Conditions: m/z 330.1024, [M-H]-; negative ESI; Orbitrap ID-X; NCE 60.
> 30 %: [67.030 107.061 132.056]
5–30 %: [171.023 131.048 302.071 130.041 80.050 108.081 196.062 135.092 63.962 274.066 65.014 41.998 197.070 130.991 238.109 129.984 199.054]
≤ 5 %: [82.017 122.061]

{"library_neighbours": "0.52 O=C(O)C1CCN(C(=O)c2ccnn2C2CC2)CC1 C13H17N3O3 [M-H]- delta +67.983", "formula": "C15H17N5O2S", "rdbe": "10", "smiles": "O=S(=O)(Nc1cccc2cn[nH]c12)c1ccnn1CC1CCC1"}
